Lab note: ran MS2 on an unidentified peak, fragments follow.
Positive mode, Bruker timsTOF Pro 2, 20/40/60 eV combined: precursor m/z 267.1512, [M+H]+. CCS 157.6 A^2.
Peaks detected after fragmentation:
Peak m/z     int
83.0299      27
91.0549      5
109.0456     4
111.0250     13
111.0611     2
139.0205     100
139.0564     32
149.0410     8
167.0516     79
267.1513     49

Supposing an [M+H]+ ion, M works out to 267.1512 - 1.0073 = 266.1439 Da.
Even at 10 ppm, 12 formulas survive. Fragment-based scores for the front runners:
C7H19FN8S +0.7 ppm, 85%
C14H19FN2O2 +3.3 ppm, 100%
C9H20ClFN6 +6.5 ppm, 86%
C17H18N2O +7.6 ppm, 88%
The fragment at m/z 83.0299 argues against C17H18N2O, since only C14H19FN2O2 gives a fit, namely C5H4F+.
The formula C14H19FN2O2 best accounts for the observed fragments, at +3.3 ppm and RDBE 6.
Can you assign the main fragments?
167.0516 C9H8FO2+, loss of C5H12N2
149.0410 C9H6FO+, loss of C5H14N2O
139.0564 C8H8FO+, loss of C6H12N2O
139.0205 C7H4FO2+, loss of C7H16N2
111.0250 C6H4FO+, loss of C8H16N2O
109.0456 C7H6F+, loss of C7H14N2O2; fluorobenzyl
83.0299 C5H4F+, loss of C9H16N2O2
Candidate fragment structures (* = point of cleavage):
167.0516 *C(=O)c1cccc(F)c1OCC
139.0564 *c1cccc(F)c1OCC
139.0205 *Oc1c(F)cccc1C(*)=O
111.0250 *Oc1c(*)cccc1F
What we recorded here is 1-[1-(2-ethoxy-3-fluorobenzoyl)pyrrolidin-3-yl]methanamine, with formula C14H19FN2O2 and SMILES CCOc1c(F)cccc1C(=O)N1CCC(CN)C1.
